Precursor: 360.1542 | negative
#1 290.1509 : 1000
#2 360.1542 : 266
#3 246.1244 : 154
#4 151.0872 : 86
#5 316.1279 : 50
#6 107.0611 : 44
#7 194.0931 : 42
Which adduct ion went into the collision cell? [M-H]-
So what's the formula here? C16H22F3N3O3
Elemental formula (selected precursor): C16H21F3N3O3-
Please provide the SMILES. c12[nH]nc(C(=O)NC3CCC(O)(C(F)(F)F)CC3)c1CC(C)OC2C
Instrument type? Orbitrap ID-X
Energy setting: NCE 30%
